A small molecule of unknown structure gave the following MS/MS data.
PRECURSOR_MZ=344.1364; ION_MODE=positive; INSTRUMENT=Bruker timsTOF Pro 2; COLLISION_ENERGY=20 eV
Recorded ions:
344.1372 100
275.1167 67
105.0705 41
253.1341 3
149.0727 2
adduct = [M+Na]+
formula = C19H19N3O2
smiles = Cc1ccc(CNC(=O)c2ccccc2NCc2ccon2)cc1
name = N-[(4-methylphenyl)methyl]-2-{[(1,2-oxazol-3-yl)methyl]amino}benzamide
